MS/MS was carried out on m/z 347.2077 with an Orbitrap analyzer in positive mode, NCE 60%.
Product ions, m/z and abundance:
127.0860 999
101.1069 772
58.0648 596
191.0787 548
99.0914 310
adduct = [M+H]+
formula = C18H26N4O3
fragments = 127.0860 C6H11N2O+; 101.1069 C5H13N2+; 58.0648 C3H8N+
smiles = CC(=O)Nc1cccc(NC(=O)N2CCCN(C(=O)C(C)C)CC2)c1
